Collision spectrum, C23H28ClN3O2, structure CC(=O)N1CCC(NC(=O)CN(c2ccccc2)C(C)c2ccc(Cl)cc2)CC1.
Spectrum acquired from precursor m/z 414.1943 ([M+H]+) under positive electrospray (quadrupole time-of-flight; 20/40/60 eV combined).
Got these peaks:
**intense [over 30%]** 106.065, 139.031, 276.171
**moderate [5 to 30%]** 103.055, 126.092, 143.118, 244.089
CCS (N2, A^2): 198.2
